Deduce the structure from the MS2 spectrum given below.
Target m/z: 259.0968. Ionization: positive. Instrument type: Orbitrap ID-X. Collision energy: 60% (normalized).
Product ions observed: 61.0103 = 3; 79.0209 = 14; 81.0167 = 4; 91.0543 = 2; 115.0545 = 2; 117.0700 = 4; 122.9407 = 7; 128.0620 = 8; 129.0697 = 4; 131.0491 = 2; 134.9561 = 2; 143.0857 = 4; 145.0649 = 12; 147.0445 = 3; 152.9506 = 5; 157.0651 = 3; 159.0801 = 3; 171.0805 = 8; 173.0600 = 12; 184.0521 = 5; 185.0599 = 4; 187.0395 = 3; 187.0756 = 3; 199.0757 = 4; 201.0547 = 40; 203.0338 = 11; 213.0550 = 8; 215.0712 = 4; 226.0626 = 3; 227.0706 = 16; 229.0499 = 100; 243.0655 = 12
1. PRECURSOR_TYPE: [M+H]+
2. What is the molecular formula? C15H14O4
3. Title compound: Xanthoxyletin
4. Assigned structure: O1c2cc3oc(=O)ccc3c(OC)c2C=CC1(C)C
5. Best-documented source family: Rutaceae
